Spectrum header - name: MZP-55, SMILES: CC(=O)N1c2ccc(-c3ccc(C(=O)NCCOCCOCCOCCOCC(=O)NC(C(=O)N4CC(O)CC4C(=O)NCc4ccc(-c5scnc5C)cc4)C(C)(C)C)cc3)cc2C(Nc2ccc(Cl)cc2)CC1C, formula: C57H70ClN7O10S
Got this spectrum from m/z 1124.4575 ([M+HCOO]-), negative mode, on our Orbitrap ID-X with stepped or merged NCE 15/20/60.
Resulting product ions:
strong (30-100%): 174.0380 / 316.1115 / 87.0030 / 608.2519 / 566.2419 / 1078.4478 / 259.0904 / 126.0112
medium (5-30%): 298.1014 / 289.1342 / 82.0294 / 66.0344 / 147.0272 / 229.0438 / 168.0219 / 231.0594 / 272.0862 / 314.0959 / 164.1076 / 439.2239
